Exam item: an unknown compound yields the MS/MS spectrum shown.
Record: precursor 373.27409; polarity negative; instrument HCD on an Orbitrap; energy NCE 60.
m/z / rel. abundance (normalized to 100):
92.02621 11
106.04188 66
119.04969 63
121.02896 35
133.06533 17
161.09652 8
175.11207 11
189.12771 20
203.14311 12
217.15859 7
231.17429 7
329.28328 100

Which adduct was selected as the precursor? [M-H]-. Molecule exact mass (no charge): 374.2821. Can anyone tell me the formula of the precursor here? C24H37O3-. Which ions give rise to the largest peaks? 329.28328 C23H37O-, 119.04969 C8H7O-, 106.04188 C7H6O-. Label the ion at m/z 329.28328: C23H37O-. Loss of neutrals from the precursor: CO2 (carbon dioxide) to 329.28328. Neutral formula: C24H38O3. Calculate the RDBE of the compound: 6. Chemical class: Benzene and substituted derivatives / Benzoic acids and derivatives. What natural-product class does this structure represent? Polyketides > Aromatic polyketides > Catechols with side chains. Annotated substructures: carboxylic acid, phenol, benzene ring, long alkyl chain. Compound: Ginkgolic acid C17:1. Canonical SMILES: CCCCCCC=CCCCCCCCCCc1cccc(O)c1C(=O)O.
